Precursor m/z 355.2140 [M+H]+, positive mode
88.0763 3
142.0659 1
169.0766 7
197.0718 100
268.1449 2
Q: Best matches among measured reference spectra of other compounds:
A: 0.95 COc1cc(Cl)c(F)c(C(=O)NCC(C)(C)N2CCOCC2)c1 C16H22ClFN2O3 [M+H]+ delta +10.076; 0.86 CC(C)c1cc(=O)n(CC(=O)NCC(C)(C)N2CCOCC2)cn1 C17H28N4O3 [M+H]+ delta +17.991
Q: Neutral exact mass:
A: 354.2056
Q: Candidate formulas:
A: C11H28FN8O2P (+2.9 ppm), C20H26N4O2 (+3.2 ppm), C16H32ClFN2O3 (-5.2 ppm), C25H26N2 (-8.1 ppm); 37 CHNOPSFCl formulas within 10 ppm
Q: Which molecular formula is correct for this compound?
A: C20H26N4O2
Q: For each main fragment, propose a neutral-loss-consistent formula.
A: 197.0718 C12H9N2O+, 169.0766 C11H9N2+
Q: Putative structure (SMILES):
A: Cc1nc(-c2ccccc2)ncc1C(=O)NCC(C)(C)N1CCOCC1
Q: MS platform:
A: Bruker timsTOF Pro 2
Q: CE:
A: 40 eV
